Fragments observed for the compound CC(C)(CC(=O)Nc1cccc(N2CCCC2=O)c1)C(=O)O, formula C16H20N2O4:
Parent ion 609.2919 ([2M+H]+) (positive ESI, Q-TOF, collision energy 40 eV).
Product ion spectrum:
# > 30 %
177.1028	287.1396
# 5–30 %
203.0817	259.1447	305.1505
Ion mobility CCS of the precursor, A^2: 234.2
